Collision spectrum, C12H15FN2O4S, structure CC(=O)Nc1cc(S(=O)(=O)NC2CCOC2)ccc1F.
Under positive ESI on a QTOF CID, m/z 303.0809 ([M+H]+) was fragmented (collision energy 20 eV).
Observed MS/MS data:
strong (>30%): 152.051 [C8H7FNO+] 200.018 [C8H7FNO2S+] 216.013 [C8H7FNO3S+] 275.050 [C10H12FN2O4S+]
medium (5-30%): 70.066 [C4H8N+] 71.050 [C4H7O+] 110.041 [C6H5FN+] 233.040 [C8H10FN2O3S+] 234.023 261.070 [C10H14FN2O3S+] 273.071 [C11H14FN2O3S+] 303.082 [C12H16FN2O4S+]
